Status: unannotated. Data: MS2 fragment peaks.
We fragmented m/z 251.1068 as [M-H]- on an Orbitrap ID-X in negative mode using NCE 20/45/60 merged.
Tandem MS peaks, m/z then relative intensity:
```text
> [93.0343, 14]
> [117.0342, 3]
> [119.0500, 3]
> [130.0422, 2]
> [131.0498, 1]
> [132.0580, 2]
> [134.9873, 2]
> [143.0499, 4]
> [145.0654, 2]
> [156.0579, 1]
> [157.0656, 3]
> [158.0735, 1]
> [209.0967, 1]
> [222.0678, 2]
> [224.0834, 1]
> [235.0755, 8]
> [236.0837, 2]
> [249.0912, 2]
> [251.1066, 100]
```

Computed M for [M-H]-: 251.1068 + 1.0073 = 252.1141
Candidates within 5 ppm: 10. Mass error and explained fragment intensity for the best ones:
C12H17ClN4 -0.4 ppm, 67%
C7H14F2N6O2 -2.2 ppm, 97%
C10H13FN6O +2.3 ppm, 69%
C17H16O2 -3.8 ppm, 97%
C8H18FN4O2P -4.2 ppm, 89%
Result: C17H16O2 (-3.8 ppm, RDBE 10). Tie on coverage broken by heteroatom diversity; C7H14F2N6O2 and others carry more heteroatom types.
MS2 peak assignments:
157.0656 C11H9O-, loss of C6H6O
93.0343 C6H5O-, loss of C11H10O
The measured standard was (-)-nyasol (C17H16O2), SMILES C=CC(C=Cc1ccc(O)cc1)c1ccc(O)cc1.
Likely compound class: Lignans, neolignans and related compounds
